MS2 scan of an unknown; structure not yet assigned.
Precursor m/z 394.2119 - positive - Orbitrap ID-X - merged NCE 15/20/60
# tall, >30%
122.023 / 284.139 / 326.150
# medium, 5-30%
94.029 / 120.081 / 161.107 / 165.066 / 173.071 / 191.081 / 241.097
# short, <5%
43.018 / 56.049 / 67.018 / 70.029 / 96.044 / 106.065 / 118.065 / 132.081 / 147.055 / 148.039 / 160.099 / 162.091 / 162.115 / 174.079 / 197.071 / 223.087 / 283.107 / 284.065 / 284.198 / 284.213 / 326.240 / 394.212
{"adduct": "[M+H]+", "formula": "C23H27N3O3", "smiles": "CC(=O)c1ccc(N2CCN(C(=O)c3ccnc(OC4CCCC4)c3)CC2)cc1"}
